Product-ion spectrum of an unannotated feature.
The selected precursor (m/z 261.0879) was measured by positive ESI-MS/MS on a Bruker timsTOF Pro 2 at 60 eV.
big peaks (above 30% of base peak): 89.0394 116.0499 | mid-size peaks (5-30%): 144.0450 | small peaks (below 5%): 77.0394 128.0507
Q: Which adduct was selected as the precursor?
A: [M+H]+
Q: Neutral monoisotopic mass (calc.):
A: 260.0797
Q: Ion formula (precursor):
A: C13H13N2O4+
Q: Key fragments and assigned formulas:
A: 144.0450 C9H6NO+, 116.0499 C8H6N+, 77.0394 C6H5+
Q: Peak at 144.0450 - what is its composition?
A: C9H6NO+
Q: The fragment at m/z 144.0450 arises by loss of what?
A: C4H7NO3
Q: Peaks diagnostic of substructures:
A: 77.0394 = phenyl
Q: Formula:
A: C13H12N2O4
Q: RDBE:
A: 9
Q: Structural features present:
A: carboxylic acid, amide, benzene ring
Q: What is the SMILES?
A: O=C(O)CCNC(=O)c1coc(-c2ccccc2)n1
